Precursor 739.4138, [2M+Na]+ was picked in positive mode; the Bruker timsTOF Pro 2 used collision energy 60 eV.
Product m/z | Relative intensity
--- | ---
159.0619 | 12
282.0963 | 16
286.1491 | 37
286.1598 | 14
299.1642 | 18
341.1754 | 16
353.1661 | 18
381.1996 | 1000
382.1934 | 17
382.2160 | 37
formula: C18H26N6O2
smiles: Cc1cc(CNC(=O)c2nc(C)c(C)c(N3CCC(N(C)C)C3)n2)on1
